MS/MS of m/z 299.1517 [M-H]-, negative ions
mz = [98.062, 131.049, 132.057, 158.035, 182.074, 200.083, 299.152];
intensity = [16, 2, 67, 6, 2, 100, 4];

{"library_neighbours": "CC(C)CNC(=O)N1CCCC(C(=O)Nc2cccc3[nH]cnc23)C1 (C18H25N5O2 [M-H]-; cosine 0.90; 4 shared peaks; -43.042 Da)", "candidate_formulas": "C16H20N4O2 (+1.2 ppm), C12H26ClFN2O3 (-8.7 ppm), C9H25N4O5P (+9.1 ppm); 25 CHNOPSFCl formulas within 10 ppm", "formula": "C16H20N4O2", "groups": "amide; lactam; benzene ring; imidazole", "smiles": "C1CCN(C(C)CC(=O)Nc2cccc3[nH]cnc23)C(=O)C1", "instrument": "Bruker timsTOF Pro 2", "collision_energy": "stepped 20/40/60 eV", "ccs": "168.3"}
